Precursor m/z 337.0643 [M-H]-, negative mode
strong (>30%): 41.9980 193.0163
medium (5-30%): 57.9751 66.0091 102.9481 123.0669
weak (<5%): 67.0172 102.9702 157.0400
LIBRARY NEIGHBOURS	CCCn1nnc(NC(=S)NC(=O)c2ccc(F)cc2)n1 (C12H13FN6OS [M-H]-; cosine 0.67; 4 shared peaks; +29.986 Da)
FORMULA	C13H15ClN6OS
FRAGMENTS	66.0091 C2N3-; 57.9751 CNS-; 41.9980 CNO-
SMILES	CCCn1nnc(NC(=S)NC(=O)c2ccc(C)cc2Cl)n1
INSTRUMENT	Orbitrap ID-X
COLLISION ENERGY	60% (normalized)
